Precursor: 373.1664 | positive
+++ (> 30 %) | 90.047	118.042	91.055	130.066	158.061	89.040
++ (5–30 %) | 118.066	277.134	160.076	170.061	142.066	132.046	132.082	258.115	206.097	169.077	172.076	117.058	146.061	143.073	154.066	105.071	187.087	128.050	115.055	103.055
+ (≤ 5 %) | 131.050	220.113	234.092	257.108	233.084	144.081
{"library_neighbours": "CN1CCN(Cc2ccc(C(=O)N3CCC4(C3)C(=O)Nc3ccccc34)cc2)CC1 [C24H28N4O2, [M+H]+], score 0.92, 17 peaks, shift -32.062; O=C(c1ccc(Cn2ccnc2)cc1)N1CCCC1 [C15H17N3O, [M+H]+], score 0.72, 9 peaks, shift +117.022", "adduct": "[M+H]+", "formula": "C22H20N4O2", "fragments": "130.066 C9H8N+, 91.055 C7H7+, 90.047 C7H6+", "groups": "amide; lactam; benzene ring; pyrrolidine; imidazole", "name": "1'-{4-[(1H-imidazol-1-yl)methyl]benzoyl}-1,2-dihydrospiro[indole-3,3'-pyrrolidin]-2-one", "smiles": "O=C(c1ccc(Cn2ccnc2)cc1)N1CCC2(C1)C(=O)Nc1ccccc12", "instrument": "Bruker timsTOF Pro 2", "collision_energy": "60 eV", "ccs": "203.8"}
